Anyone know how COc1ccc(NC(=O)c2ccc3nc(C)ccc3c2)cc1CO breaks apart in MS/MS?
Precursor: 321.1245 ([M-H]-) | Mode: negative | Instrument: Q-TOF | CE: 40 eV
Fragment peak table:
106.030  95
134.026  430
162.020  836
164.036  1000
277.098  218
289.100  338
305.094  613
306.101  467
Collision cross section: 186.6
